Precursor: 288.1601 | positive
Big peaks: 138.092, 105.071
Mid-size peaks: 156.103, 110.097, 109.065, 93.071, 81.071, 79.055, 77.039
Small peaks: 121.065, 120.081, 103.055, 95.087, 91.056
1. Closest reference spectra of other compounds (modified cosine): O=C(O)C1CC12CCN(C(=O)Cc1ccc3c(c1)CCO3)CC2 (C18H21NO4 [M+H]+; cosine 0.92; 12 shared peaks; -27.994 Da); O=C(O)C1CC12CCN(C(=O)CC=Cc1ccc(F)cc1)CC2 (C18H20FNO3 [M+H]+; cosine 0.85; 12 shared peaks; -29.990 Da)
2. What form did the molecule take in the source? [M+H]+
3. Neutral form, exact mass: 287.1521
4. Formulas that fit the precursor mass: C14H22FNO4 (-1.6 ppm), C17H21NO3 (+2.4 ppm), C14H25NO3S (-9.4 ppm); 16 CHNOPSFCl formulas within 10 ppm
5. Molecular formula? C17H21NO3
6. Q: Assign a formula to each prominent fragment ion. 156.103 C8H14NO2+; 138.092 C8H12NO+; 110.097 C7H12N+; 109.065 C7H9O+; 105.071 C8H9+; 81.071 C6H9+; 79.055 C6H7+; 77.039 C6H5+
7. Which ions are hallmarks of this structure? 77.039 = phenyl
8. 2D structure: C1CN(C(=O)Cc2ccccc2C)CCC12CC2C(=O)O
9. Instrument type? Bruker timsTOF Pro 2
10. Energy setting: 40 eV
